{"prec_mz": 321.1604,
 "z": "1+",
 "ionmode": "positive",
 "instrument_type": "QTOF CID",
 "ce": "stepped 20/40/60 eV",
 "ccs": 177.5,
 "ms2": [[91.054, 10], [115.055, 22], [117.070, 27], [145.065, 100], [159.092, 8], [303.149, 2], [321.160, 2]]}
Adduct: [M+H]+
Fragments: 159.092 C10H11N2+; 145.065 C10H9O+; 117.070 C9H9+; 115.055 C9H7+; 91.054 C7H7+
Formula: C20H20N2O2
Rdbe: 12
Smiles: c1(NC(=O)c2ccc3c(c2)CCC3)ccccc1N1CCCC1=O
